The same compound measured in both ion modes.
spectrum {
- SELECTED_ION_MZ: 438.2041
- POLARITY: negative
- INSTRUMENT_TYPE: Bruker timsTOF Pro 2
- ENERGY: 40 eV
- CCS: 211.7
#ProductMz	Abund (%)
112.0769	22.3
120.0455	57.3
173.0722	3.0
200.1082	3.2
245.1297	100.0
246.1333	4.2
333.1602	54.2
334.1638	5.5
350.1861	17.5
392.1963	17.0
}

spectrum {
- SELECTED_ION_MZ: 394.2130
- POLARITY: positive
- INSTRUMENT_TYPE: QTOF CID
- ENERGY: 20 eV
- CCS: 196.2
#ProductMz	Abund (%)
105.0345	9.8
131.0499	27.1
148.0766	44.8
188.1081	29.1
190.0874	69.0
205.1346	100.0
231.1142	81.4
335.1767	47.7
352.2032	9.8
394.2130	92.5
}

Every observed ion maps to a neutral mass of 393.2059 from 438.2041 as [M+HCOO]-, 393.2057 from 394.2130 as [M+H]+.
{"formula": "C23H27N3O3", "fragments": "from the [M+HCOO]- precursor, 350.1861 C21H24N3O2-; 333.1602 C21H21N2O2-; 245.1297 C14H17N2O2-; 120.0455 C7H6NO-; 112.0769 C6H10NO-", "smiles": "CC(=O)NC(CC(=O)NC1CCN(C(=O)c2ccccc2)CC1)c1ccccc1"}
